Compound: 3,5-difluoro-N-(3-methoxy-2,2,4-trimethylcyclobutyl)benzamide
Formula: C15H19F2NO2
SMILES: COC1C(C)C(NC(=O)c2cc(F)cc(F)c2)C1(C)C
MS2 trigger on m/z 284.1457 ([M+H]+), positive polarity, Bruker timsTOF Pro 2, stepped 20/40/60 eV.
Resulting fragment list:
m/z 93.070 (I=8) "C7H9+"
m/z 95.086 (I=100) "C7H11+"
m/z 113.021 (I=29) "C6H3F2+"
m/z 127.112 (I=22) "C8H15O+"
m/z 141.016 (I=58) "C7H3F2O+"
m/z 158.041 (I=3) "C7H6F2NO+"
m/z 252.120 (I=18) "C14H16F2NO+"
m/z 284.147 (I=15) "C15H20F2NO2+"
CCS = 166.0
